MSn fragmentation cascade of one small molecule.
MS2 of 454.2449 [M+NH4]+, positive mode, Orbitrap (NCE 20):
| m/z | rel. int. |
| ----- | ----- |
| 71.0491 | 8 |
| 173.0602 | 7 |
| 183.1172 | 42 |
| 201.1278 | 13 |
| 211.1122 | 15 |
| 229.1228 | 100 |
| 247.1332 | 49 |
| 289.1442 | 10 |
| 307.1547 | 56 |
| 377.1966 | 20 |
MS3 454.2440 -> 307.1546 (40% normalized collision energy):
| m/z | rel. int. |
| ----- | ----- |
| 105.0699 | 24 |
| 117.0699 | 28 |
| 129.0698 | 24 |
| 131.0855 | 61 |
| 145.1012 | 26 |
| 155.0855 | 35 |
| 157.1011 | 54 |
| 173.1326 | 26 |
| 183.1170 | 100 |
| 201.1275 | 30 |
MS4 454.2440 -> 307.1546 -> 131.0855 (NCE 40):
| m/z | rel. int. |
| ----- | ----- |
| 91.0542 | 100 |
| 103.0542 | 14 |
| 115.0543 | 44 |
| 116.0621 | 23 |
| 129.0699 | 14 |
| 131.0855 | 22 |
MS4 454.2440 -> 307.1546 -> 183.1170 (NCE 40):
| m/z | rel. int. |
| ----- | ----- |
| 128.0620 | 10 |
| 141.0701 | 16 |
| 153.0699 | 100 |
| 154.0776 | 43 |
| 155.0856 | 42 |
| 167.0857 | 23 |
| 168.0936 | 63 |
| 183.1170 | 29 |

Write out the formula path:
C23H36NO8+ -(C6H13NO3)-> C17H23O5+ -(C7H12O5)-> C10H11+
Empirical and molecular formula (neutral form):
C23H32O8
Biosynthetic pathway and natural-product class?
Terpenoids / Sesquiterpenoids / Germacrane sesquiterpenoids
What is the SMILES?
C=C1C(=O)OC2CC(COC(=O)C(C)C)=C(C(C)CCCOC(C)=O)C(OC(C)=O)C12
